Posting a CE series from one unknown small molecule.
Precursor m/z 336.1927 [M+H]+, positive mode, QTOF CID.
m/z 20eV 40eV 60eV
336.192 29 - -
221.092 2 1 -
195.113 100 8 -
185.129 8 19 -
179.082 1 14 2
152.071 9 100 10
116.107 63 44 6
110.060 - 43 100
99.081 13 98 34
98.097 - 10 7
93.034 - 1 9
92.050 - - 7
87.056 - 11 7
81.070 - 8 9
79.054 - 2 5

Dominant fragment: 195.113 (C10H15N2O2+) at low energy, 110.060 (C6H8NO+) at high energy.
Assign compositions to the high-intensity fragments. 195.113 C10H15N2O2+; 185.129 C9H17N2O2+; 179.082 C9H11N2O2+; 152.071 C8H10NO2+; 116.107 C6H14NO+; 110.060 C6H8NO+; 99.081 C6H11O+; 98.097 C6H12N+
Which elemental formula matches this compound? C17H25N3O4
Annotation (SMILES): CC(=O)Nc1cccc(OCCNC(=O)NC(C)C2CCCO2)c1
